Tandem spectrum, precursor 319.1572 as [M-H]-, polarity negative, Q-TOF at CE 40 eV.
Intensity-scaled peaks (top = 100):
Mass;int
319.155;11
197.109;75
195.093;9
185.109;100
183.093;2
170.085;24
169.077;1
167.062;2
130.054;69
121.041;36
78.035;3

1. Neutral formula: C19H20N4O
2. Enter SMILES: O=C(c1ccncc1)N1CCC(Cc2nc3ccccc3[nH]2)CC1
